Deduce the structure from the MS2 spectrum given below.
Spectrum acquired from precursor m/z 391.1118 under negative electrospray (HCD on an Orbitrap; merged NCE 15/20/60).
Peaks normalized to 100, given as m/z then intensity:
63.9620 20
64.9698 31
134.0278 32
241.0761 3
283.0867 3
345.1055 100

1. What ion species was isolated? [M+HCOO]-
2. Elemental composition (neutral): C13H22N4O3S2
3. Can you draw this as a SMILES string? CSCC(C)(O)CNc1ccc(S(=O)(=O)NCC2CC2)nn1
4. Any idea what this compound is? N-(cyclopropylmethyl)-6-{[2-hydroxy-2-methyl-3-(methylsulfanyl)propyl]amino}pyridazine-3-sulfonamide
